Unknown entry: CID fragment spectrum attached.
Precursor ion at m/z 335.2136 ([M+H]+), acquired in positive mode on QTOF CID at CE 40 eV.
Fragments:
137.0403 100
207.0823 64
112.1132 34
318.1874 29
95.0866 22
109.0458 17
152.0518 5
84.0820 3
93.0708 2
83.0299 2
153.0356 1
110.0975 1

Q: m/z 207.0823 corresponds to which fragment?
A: C12H12FO2+
Q: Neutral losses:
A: H3N (ammonia) to 318.1874
Q: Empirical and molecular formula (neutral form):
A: C19H27FN2O2
Q: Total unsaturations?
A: 7
Q: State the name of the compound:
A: 1-(1-{3-[(cyclopropylmethoxy)methyl]-4-fluorobenzoyl}piperidin-2-yl)ethan-1-amine
Q: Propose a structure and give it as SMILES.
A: CC(N)C1CCCCN1C(=O)c1ccc(F)c(COCC2CC2)c1
